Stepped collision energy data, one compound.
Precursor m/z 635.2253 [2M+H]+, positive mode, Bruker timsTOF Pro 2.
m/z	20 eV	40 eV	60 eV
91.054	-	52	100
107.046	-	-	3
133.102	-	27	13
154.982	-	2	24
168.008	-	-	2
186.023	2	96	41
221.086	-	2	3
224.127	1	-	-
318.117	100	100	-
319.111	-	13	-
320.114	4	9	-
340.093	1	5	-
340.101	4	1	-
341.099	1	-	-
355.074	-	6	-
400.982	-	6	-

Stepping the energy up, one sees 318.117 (C17H20NO3S+) lose its lead to 91.054 (C7H7+).
FORMULA	C17H19NO3S
SMILES	CCC(Cc1ccccc1)N(C)C(=O)c1ccc(C(=O)O)s1
